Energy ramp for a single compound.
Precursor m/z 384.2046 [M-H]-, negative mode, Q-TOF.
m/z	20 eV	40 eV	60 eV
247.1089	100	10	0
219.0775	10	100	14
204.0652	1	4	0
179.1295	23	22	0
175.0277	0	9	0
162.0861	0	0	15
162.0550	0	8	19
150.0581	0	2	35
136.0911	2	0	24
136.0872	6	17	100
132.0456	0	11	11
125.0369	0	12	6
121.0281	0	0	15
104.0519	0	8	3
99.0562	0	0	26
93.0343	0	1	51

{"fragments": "247.1089 C13H15N2O3-; 219.0775 C11H11N2O3-; 179.1295 C9H15N4-; 150.0581 C8H8NO2-; 132.0456 C8H6NO-; 125.0369 C5H5N2O2-; 99.0562 C4H7N2O-; 93.0343 C6H5O-", "formula": "C20H27N5O3", "smiles": "CCOc1ccccc1C(=O)NCC(=O)N1CCn2c(C(C)C)nnc2C1C", "name": "2-ethoxy-N-{2-[8-methyl-3-(propan-2-yl)-5H,6H,7H,8H-[1,2,4]triazolo[4,3-a]pyrazin-7-yl]-2-oxoethyl}benzamide"}
